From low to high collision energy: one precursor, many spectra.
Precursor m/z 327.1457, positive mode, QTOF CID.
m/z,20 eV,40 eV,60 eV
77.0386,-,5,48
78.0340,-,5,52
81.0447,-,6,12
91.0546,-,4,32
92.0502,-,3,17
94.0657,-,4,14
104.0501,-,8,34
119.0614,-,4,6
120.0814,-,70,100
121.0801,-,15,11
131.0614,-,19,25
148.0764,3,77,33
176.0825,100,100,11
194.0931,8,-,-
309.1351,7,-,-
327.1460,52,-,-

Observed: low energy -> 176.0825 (C9H10N3O+) base peak; high energy -> 120.0814 (C8H10N+) base peak.
ADDUCT	[M+H]+
FRAGMENTS	176.0825 C9H10N3O+, 131.0614 C8H7N2+, 120.0814 C8H10N+, 104.0501 C7H6N+, 94.0657 C6H8N+, 92.0502 C6H6N+, 91.0546 C7H7+, 81.0447 C4H5N2+
FORMULA	C17H18N4O3
NAME	2-{2-[6-(pyrrolidin-1-yl)pyridazine-3-amido]phenyl}acetic acid
SMILES	O=C(O)Cc1ccccc1NC(=O)c1ccc(N2CCCC2)nn1
